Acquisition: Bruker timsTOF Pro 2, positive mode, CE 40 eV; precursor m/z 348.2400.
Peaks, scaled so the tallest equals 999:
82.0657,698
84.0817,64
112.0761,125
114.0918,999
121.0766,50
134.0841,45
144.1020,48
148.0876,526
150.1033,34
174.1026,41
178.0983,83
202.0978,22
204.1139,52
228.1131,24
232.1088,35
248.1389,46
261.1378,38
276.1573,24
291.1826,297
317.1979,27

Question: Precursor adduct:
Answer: [M+H]+
Question: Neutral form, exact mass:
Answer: 347.2321
Question: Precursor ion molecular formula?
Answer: C18H30N5O2+
Question: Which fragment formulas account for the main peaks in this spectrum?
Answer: 291.1826 C15H23N4O2+, 204.1139 C11H14N3O+, 178.0983 C9H12N3O+, 148.0876 C8H10N3+, 114.0918 C6H12NO+, 112.0761 C6H10NO+, 84.0817 C5H10N+, 82.0657 C5H8N+
Question: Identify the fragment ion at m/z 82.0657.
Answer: C5H8N+
Question: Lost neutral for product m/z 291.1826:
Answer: C3H7N
Question: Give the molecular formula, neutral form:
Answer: C18H29N5O2
Question: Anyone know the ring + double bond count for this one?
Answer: 7
Question: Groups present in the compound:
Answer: amide; methoxy; tertiary amine; aniline nitrogen; pyridine; piperazine; pyrrolidine
Question: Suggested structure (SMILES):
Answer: COC1CC(C(=O)NCc2ccnc(N3CCN(C)CC3)c2)N(C)C1
